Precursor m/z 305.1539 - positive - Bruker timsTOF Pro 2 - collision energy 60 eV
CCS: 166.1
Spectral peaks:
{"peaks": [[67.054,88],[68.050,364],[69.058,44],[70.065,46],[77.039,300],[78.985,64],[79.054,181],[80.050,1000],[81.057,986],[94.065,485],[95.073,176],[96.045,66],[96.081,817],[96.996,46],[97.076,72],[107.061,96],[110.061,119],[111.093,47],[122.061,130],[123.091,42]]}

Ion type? [M+H]+
Monoisotopic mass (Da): 304.1457
Based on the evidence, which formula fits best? C13H24N2O4S
Q: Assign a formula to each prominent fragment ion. 122.061 C7H8NO+; 110.061 C6H8NO+; 96.081 C6H10N+; 95.073 C6H9N+; 94.065 C6H8N+; 81.057 C5H7N+; 80.050 C5H6N+; 68.050 C4H6N+
Elucidated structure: CCC(CS(=O)(=O)NC(C)Cc1c(C)noc1C)OC
Which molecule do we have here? N-[1-(3,5-dimethyl-1,2-oxazol-4-yl)propan-2-yl]-2-methoxybutane-1-sulfonamide
